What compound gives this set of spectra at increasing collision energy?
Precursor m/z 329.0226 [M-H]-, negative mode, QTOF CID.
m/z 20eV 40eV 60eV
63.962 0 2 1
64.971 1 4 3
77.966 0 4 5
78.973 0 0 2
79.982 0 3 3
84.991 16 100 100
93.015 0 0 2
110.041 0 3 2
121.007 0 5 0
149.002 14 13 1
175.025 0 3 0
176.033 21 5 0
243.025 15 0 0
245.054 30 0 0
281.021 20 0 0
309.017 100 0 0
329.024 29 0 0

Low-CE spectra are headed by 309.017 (C10H8F3N2O4S-); high-CE spectra are headed by 84.991 (CF3O-).
Q: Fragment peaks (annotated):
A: 309.017 C10H8F3N2O4S-, 281.021 C9H8F3N2O3S-, 243.025 C9H8FN2O3S-, 149.002 C3H5N2O3S-, 84.991 CF3O-
Q: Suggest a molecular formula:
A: C10H10F4N2O4S
Q: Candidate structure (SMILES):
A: CC(NS(=O)(=O)c1c(F)cccc1OC(F)(F)F)C(N)=O
